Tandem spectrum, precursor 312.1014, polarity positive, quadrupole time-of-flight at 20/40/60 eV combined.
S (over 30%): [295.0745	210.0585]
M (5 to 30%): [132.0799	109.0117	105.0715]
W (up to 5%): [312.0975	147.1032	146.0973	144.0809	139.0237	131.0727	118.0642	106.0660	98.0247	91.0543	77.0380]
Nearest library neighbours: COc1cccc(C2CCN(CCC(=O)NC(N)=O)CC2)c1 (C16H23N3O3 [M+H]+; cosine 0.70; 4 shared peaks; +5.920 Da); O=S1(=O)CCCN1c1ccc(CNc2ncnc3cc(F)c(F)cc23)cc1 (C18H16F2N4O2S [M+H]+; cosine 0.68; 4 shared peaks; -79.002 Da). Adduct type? [M+H]+. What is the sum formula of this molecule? C13H17N3O4S. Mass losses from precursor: H3N (ammonia) to 295.0745. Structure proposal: NC(=O)NC(=O)CCN1CCS(=O)(=O)c2ccccc2C1.
